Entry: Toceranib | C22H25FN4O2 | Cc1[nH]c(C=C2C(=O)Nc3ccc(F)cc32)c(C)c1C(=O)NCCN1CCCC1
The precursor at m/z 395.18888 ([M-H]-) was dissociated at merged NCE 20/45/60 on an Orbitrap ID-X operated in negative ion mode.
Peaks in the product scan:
- SMALL PEAKS (≤ 5 %): 254.08526,227.09856 [C14H12FN2-],212.07423 [C13H9FN2-],149.02744
- MID-SIZE PEAKS (5–30 %): 296.08323,41.99801 [CNO-]
- BIG PEAKS (> 30 %): 395.18763 [C22H24FN4O2-],255.09296
